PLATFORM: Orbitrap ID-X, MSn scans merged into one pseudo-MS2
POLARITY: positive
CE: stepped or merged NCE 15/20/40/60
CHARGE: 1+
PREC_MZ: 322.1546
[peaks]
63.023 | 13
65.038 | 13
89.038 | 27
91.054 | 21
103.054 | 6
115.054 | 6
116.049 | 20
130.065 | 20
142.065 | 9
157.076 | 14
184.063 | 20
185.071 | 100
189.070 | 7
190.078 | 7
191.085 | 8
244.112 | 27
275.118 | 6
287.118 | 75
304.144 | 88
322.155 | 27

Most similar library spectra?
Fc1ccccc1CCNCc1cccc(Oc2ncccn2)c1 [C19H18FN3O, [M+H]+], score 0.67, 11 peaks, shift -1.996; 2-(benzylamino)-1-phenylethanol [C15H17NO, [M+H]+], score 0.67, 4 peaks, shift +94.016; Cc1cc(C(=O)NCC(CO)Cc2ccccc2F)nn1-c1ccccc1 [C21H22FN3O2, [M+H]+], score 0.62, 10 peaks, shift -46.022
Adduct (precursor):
[M+H]+
Molecule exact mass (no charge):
321.1477
Formula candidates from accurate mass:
C16H23ClF3N (+0.7 ppm), C19H19N3O2 (-1.3 ppm), C14H19F4N3O (+2.8 ppm), C12H16FN9O (+3.5 ppm), C13H25Cl2N5 (-4.3 ppm); 17 CHNOPSFCl formulas within 5 ppm
Chemical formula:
C19H19N3O2
Major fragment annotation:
304.144 C19H18N3O+, 287.118 C19H15N2O+, 185.071 C11H9N2O+
Can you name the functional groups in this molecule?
alcohol, secondary amine, benzene ring, pyrimidine
Tentative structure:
OC(CNCc1cccc(Oc2ncccn2)c1)c1ccccc1
